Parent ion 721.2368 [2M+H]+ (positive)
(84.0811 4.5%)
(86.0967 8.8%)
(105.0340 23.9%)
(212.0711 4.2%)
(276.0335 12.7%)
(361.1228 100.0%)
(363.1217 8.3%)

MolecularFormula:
C18H20N2O4S
Major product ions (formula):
276.0335 C13H10NO4S+; 212.0711 C13H10NO2+; 105.0340 C7H5O+; 86.0967 C5H12N+; 84.0811 C5H10N+
Structure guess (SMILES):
O=C(Nc1cc(S(=O)(=O)N2CCCCC2)ccc1O)c1ccccc1
MS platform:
Bruker timsTOF Pro 2
CE:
20/40/60 eV combined
CCS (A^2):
253.5
